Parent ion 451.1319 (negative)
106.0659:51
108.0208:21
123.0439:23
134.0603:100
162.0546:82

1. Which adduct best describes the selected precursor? [M+HCOO]-
2. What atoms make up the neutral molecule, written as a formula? C23H22N2O3S
3. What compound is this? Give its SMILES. c1csc(C(c2c[nH]c3ccccc23)N(C)C(=O)COc2ccccc2OC)c1
4. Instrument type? Orbitrap ID-X, MSn scans merged into one pseudo-MS2
5. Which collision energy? stepped or merged NCE 15/20/40/60
